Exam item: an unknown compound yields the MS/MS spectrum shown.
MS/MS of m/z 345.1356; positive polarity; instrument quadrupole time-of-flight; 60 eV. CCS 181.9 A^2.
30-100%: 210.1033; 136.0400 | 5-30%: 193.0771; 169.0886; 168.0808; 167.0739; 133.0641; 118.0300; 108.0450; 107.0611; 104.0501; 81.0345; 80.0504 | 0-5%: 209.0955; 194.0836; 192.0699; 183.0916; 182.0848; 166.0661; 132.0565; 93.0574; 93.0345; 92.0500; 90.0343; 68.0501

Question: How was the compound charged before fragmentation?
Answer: [M+H]+
Question: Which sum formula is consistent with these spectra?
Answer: C20H16N4O2
Question: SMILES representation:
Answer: c1ccccc1-n1c(NC(=O)c2c[nH]c(=O)cc2C)nc2ccccc21
